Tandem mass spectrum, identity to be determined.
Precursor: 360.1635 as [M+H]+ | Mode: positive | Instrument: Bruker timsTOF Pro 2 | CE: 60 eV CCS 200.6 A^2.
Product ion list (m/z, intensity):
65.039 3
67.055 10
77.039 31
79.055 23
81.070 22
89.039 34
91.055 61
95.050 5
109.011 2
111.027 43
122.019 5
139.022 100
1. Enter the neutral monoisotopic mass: 359.1555
2. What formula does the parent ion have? C20H26NO3S+
3. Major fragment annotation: 139.022 C7H7OS+, 111.027 C6H7S+, 91.055 C7H7+, 89.039 C7H5+, 77.039 C6H5+
4. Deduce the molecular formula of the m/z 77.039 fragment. C6H5+
5. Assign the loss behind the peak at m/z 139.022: C13H19NO2
6. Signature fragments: 91.055 = benzyl/tropylium, 77.039 = phenyl
7. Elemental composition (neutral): C20H25NO3S
8. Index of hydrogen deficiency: 9
9. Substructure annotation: sulfone; alcohol; secondary amine; benzene ring
10. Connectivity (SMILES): Cc1ccc(S(=O)(=O)c2ccc(CNC3CC(O)C3(C)C)cc2)cc1
11. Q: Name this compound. 2,2-dimethyl-3-({[4-(4-methylbenzenesulfonyl)phenyl]methyl}amino)cyclobutan-1-ol
